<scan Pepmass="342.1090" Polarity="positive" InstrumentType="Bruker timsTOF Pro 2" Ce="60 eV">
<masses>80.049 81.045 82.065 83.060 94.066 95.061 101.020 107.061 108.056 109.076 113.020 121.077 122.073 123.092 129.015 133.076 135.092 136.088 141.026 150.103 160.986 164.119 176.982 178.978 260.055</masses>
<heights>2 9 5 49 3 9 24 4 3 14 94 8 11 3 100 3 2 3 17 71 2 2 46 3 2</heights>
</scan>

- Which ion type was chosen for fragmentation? [M+H]+
- Predicted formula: C15H17F2N3O2S
- Compound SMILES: Cn1nccc1C1CCCCN1S(=O)(=O)c1ccc(F)cc1F
- What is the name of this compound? 1-(2,4-difluorobenzenesulfonyl)-2-(1-methyl-1H-pyrazol-5-yl)piperidine
